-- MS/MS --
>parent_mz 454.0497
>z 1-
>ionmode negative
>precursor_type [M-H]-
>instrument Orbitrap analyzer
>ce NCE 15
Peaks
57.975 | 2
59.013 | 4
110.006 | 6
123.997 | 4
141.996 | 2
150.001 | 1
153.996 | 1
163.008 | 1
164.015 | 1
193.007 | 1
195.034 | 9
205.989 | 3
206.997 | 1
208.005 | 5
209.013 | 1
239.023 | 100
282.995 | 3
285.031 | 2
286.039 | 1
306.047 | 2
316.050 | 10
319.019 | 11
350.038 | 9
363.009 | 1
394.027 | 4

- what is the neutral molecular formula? C16H17N5O7S2
- Which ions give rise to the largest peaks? 394.027 C14H12N5O5S2-; 123.997 C4H2N3S-; 110.006 C5H4NS-; 59.013 C2H3O2-
- Calc. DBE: 11
- Which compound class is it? Beta lactams
- Natural-product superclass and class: Amino acids and Peptides > β-lactams
- Substructures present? carboxylic acid; ester; amide; lactam; thioether; thiazole
- SMILES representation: C(=NOC)(C(=O)NC1C(=O)N2C(C(=O)O)=C(COC(C)=O)CSC12)c1csc(N)n1
- Identify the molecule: cefotaxime
